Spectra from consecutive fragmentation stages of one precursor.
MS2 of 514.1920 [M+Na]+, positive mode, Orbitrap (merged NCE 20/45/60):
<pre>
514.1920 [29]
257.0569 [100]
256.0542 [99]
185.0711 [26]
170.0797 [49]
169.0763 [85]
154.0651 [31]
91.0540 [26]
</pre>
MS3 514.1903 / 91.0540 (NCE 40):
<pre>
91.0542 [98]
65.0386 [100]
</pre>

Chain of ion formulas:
C22H29N5NaO8+, minus C15H22N5NaO8 gives C7H7+
formula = C22H29N5O8
smiles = CCOC(=O)C=CC(=O)N(CC(N)=O)NC(=O)C(C)NC(=O)C(C)NC(=O)OCc1ccccc1
